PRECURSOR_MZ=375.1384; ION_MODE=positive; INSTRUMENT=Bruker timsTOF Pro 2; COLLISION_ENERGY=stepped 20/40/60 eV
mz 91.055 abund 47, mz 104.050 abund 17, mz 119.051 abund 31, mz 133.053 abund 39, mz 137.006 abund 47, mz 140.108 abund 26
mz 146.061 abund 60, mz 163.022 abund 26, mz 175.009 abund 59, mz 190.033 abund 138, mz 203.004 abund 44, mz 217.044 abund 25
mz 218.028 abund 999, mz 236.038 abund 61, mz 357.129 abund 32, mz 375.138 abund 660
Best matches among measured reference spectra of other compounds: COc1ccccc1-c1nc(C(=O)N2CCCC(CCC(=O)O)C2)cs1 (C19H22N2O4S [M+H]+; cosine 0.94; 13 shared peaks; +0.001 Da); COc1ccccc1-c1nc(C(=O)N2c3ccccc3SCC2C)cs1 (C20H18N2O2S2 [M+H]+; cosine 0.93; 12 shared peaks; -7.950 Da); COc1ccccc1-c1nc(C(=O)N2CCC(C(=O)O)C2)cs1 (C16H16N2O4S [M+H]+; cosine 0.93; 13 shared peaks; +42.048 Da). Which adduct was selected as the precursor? [M+H]+. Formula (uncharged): C19H22N2O4S. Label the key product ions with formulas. 236.038 C11H10NO3S+, 218.028 C11H8NO2S+, 190.033 C10H8NOS+, 175.009 C9H5NOS+, 146.061 C9H8NO+. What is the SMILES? COc1ccccc1-c1nc(C(=O)N2CCCCC2CCC(=O)O)cs1.
